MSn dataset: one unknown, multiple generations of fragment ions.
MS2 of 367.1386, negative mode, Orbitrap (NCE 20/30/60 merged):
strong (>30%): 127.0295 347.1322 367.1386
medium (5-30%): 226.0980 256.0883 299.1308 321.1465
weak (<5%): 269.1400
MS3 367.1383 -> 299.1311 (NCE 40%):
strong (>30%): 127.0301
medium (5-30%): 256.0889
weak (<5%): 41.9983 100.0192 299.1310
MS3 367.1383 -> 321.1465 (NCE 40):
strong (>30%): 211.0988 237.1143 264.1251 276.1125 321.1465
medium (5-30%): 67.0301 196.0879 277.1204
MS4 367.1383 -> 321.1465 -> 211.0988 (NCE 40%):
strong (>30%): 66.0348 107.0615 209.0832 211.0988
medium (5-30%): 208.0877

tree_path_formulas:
C17H18F3N4O2- -(CH2F2O)-> C16H16FN4O-
C17H18F3N4O2- -(NO2)-> C17H18F3N3-
1. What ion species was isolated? [M-H]-
2. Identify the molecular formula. C17H19F3N4O2
3. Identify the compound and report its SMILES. c1(C(=O)NCC2=CCN(C)CC2)ccc2c(c1)[nH]c(=O)n2CC(F)(F)F
